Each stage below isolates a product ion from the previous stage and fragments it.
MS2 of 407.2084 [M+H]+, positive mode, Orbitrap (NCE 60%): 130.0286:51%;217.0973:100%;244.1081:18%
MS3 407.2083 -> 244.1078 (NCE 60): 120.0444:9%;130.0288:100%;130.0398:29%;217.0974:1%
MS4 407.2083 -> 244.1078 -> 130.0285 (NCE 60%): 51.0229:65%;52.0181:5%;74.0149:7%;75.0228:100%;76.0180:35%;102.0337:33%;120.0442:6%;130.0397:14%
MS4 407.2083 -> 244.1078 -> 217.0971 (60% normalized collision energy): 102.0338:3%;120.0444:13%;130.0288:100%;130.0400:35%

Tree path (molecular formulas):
C23H27N4O3+ -(C10H13NO)-> C13H14N3O2+ -(C5H10N2O)-> C8H4NO+
C23H27N4O3+ -(C10H13NO)-> C13H14N3O2+ -(CHN)-> C12H13N2O2+
{"formula": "C23H26N4O3", "smiles": "CCc1cccc(C)c1NC(=O)Cn1nc(N2CCOCC2)c2ccccc2c1=O", "name": "N-(2-ETHYL-6-METHYLPHENYL)-2-[4-(MORPHOLIN-4-YL)-1-OXO-1,2-DIHYDROPHTHALAZIN-2-YL]ACETAMIDE"}
